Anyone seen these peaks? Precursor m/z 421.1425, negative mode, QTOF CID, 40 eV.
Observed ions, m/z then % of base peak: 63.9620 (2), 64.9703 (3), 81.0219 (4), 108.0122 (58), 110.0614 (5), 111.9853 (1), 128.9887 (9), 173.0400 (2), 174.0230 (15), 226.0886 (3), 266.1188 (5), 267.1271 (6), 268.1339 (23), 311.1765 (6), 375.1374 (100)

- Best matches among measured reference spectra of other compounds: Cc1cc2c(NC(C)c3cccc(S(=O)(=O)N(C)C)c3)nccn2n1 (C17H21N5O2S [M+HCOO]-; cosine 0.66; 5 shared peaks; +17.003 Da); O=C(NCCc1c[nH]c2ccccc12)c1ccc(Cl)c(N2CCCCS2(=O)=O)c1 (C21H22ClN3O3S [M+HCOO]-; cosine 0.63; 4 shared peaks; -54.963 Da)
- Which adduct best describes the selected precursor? [M+HCOO]-
- Anyone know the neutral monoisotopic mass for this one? 376.1457
- Anyone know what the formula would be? C19H24N2O4S
- Neutral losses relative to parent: CH2O2 (formic acid from the adduct) to 375.1374
- Contained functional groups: amide; sulfonamide; benzene ring; furan
- SMILES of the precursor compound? Cc1cccc(C2(NC(=O)c3coc(S(=O)(=O)N(C)C)c3)CCCC2)c1
